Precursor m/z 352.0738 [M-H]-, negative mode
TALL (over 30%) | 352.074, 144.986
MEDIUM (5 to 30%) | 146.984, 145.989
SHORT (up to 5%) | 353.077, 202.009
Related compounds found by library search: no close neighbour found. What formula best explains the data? C15H16ClF4NO2. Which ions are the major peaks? 144.986 C6H3ClFO-. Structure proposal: O=C(COc1ccc(F)cc1Cl)NC1CCCCC1C(F)(F)F. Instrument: Bruker timsTOF Pro 2. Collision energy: 20 eV. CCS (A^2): 171.7.
